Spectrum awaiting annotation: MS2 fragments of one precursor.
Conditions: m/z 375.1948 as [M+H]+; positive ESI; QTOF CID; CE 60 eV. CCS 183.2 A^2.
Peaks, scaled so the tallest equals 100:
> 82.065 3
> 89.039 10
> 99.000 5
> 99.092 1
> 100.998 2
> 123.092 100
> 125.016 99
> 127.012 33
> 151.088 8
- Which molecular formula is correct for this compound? C20H27ClN4O
- List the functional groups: amide; tertiary amine; benzene ring; pyrazole; aryl chloride
- Structure, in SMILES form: Cc1nn(C)c(C)c1CC(=O)N1CCCN(Cc2ccc(Cl)cc2)CC1
- Library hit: 1-{4-[(4-chlorophenyl)methyl]-1,4-diazepan-1-yl}-2-(1,3,5-trimethyl-1H-pyrazol-4-yl)ethan-1-one
